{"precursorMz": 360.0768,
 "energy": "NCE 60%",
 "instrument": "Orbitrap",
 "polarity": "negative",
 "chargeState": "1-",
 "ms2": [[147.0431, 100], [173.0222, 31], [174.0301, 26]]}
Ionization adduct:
[M+HCOO]-
Based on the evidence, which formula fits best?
C14H13N5O2S
Does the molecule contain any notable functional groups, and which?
amide; methoxy; benzene ring; thiophene
Proposed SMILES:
c1nnnn1-c1cc(NC(=O)Cc2cccs2)cc(OC)c1
